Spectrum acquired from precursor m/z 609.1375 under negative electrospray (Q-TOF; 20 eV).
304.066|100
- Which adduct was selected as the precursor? [2M-H]-
- Proposed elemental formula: C12H16FNO5S
